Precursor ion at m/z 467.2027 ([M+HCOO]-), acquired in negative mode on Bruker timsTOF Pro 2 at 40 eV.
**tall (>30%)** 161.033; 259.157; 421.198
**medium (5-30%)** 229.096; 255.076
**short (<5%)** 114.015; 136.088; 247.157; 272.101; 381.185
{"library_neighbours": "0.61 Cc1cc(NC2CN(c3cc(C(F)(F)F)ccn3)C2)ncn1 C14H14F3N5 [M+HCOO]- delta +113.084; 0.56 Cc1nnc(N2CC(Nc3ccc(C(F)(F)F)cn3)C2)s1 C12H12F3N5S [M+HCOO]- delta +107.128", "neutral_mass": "422.2042", "formula": "C20H25F3N6O", "precursor_ion": "C21H26F3N6O3-", "fragments": "421.198 C20H24F3N6O-; 259.157 C14H19N4O-; 161.033 C6H4F3N2-", "neutral_losses": "CH2O2 (formic acid from the adduct) to 421.198", "groups": "amide; pyridine; piperidine; trifluoromethyl", "smiles": "O=C(NCc1nnc2n1CCCCC2)C1CCN(c2ccc(C(F)(F)F)cn2)CC1"}
